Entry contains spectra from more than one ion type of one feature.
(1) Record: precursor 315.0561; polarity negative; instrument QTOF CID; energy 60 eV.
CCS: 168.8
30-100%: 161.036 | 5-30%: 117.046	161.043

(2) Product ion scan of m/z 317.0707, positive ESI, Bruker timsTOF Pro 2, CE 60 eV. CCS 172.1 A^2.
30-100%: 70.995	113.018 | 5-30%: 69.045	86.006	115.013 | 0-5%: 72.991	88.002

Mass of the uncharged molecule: 316.0634 from 315.0561 as [M-H]-; 316.0634 from 317.0707 as [M+H]+.
{"formula": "C14H12N4O3S", "fragments": "from the [M+H]+ precursor, 113.018 C4H5N2S+, 86.006 C3H4NS+", "smiles": "CC(=O)Nc1nc(Cn2c(-c3ccccc3)noc2=O)cs1"}
